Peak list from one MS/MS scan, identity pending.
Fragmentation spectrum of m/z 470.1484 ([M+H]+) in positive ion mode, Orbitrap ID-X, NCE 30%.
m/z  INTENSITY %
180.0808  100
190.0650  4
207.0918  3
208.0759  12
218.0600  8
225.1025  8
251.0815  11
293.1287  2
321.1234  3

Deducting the [M+H]+ adduct from the precursor gives 470.1484 - 1.0073 = 469.1411 Da.
Formula: C22H20F5N3O3, -2.9 ppm, RDBE 12 (one of 151 candidates at 5 ppm).
Working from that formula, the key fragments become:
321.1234 C19H17N2O3+, loss of C3H4F5N
251.0815 C15H11N2O2+, loss of C7H10F5NO
225.1025 C14H13N2O+, loss of C8H8F5NO2
218.0600 C15H8NO+, loss of C7H13F5N2O2
208.0759 C14H10NO+, loss of C8H11F5N2O2
207.0918 C14H11N2+, loss of C8H10F5NO3
190.0650 C6H9F5N+, loss of C16H12N2O3
180.0808 C13H10N+, loss of C9H11F5N2O3
Observed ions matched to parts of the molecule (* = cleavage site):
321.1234 *C(=O)C(C)(C)C(=O)NC1C(=O)Nc2ccccc2-c2ccccc21
251.0815 *C(=O)NC1C(=O)Nc2ccccc2-c2ccccc21
225.1025 *NC1C(=O)Nc2ccccc2-c2ccccc21
208.0759 *C1C(=O)Nc2ccccc2-c2ccccc21
Candidate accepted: CC(C)(C(=O)NCC(F)(F)C(F)(F)F)C(=O)NC1C(=O)Nc2ccccc2-c2ccccc21, C22H20F5N3O3.
